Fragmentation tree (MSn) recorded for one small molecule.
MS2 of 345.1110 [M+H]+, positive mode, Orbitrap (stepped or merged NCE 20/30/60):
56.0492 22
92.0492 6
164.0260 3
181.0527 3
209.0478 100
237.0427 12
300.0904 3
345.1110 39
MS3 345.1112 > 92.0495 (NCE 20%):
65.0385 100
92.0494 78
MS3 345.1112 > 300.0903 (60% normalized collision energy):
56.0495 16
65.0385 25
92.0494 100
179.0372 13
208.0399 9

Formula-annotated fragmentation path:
C17H18ClN4O2+ -(C11H12ClN3O2)-> C6H6N+
C17H18ClN4O2+ -(CH3NO)-> C16H15ClN3O+
{"formula": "C17H17ClN4O2", "smiles": "O=C(CN1CCN(c2cccc(Cl)c2)C1=O)NCc1cccnc1"}
